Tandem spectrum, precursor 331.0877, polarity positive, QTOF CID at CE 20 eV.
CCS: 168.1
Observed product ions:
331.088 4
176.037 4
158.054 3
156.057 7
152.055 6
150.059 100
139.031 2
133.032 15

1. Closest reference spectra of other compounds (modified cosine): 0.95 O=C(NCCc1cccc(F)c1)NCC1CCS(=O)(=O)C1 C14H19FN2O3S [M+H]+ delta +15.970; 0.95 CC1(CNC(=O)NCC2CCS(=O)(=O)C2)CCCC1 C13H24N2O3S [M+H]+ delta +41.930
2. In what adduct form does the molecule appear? [M+H]+
3. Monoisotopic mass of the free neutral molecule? 330.0805
4. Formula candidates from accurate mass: C14H19ClN2O3S (-0.2 ppm), C11H13F2N6O2P (-0.4 ppm), C12H15FN4O4S (+1.9 ppm), C15H17F2O4P (-8.6 ppm), C9H17Cl2FN6O2 (+9.1 ppm); 82 CHNOPSFCl formulas within 10 ppm
5. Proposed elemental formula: C14H19ClN2O3S
6. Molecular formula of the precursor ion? C14H20ClN2O3S+
7. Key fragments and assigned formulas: 176.037 C6H10NO3S+; 156.057 C8H11ClN+; 150.059 C5H12NO2S+; 133.032 C5H9O2S+
8. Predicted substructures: sulfone, urea, benzene ring, aryl chloride
9. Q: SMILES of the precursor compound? O=C(NCCc1cccc(Cl)c1)NCC1CCS(=O)(=O)C1
10. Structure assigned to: 1-[2-(3-chlorophenyl)ethyl]-3-[(1,1-dioxo-1lambda6-thiolan-3-yl)methyl]urea
